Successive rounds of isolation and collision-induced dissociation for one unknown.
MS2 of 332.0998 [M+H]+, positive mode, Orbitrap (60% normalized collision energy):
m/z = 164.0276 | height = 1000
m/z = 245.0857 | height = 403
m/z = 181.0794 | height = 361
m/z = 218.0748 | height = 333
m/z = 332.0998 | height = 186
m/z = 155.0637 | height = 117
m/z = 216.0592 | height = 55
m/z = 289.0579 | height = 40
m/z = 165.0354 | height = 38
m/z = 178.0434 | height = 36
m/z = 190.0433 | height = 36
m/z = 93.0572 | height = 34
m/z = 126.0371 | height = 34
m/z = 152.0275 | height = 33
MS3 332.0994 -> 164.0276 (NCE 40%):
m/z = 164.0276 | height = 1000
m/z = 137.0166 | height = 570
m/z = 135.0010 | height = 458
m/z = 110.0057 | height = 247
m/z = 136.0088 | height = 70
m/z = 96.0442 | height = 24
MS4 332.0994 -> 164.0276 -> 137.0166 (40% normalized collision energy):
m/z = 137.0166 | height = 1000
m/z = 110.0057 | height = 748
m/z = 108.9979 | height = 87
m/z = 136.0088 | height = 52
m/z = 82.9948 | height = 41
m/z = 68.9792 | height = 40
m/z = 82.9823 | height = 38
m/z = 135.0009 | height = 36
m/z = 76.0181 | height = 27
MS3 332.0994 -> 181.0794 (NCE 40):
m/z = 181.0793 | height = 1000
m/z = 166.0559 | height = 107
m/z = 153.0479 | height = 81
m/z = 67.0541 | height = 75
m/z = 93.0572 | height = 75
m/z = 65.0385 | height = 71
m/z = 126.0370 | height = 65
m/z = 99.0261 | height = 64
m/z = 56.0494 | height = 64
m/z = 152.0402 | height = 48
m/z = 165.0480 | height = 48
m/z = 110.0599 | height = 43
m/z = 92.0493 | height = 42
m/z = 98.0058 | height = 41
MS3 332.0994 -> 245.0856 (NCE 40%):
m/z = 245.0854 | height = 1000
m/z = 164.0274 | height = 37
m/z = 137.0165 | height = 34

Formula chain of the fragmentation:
C15H18N5S2+ -(C8H12N2S)-> C7H6N3S+ -(CHN)-> C6H5N2S+
C15H18N5S2+ -(C6H5N3S)-> C9H13N2S+
Q: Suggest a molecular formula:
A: C15H17N5S2
Q: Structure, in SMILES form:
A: CCc1nnc(C2CCN(c3ncnc4ccsc34)CC2)s1
Q: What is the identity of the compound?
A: 4-(5-ethyl-1,3,4-thiadiazol-2-yl)-1-{thieno[3,2-d]pyrimidin-4-yl}piperidine
